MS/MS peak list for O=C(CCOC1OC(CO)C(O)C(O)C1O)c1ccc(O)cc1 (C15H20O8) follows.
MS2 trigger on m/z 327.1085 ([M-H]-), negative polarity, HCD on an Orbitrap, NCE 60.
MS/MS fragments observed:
high: 147.0448 [C9H7O2-],59.0135 [C2H3O2-]. mid: 85.0291 [C4H5O2-],71.0135 [C3H3O2-],41.0029 [C2HO-]. low: 119.0499 [C8H7O-],101.0240 [C4H5O3-],95.0135 [C5H3O2-],89.0241 [C3H5O3-],57.0342 [C3H5O-],55.0186 [C3H3O-],44.9978 [CHO2-].
